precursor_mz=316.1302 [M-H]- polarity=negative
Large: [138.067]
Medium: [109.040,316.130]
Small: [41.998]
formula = C16H19N3O4
precursor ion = C16H18N3O4-
smiles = c1c(C)[nH]c(CNC(=O)Cc2ccc(OC)c(OC)c2)nc1=O
instrument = Orbitrap ID-X
collision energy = merged NCE 20/30/60
